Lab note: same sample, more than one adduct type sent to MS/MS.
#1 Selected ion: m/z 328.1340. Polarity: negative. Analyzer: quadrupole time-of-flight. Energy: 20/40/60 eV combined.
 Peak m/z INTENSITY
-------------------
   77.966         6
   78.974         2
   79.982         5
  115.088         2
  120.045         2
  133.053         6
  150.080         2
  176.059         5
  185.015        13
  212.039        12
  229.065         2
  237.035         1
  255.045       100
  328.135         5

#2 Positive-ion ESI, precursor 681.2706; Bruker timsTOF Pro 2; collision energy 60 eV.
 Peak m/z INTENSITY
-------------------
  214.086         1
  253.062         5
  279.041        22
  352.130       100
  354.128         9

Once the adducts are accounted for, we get 329.1413 from 328.1340 as [M-H]-; 329.1407 from 681.2706 as [2M+Na]+.
FORMULA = C14H23N3O4S
FRAGMENTS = from the [M-H]- precursor, 255.045 C10H11N2O4S-; 212.039 C9H10NO3S-; 185.015 C7H7NO3S-; 79.982 H2NO2S-; 77.966 NO2S-
NAME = 3-tert-butyl-1-[2-(4-methoxy-3-sulfamoylphenyl)ethyl]urea
SMILES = COc1ccc(CCNC(=O)NC(C)(C)C)cc1S(N)(=O)=O
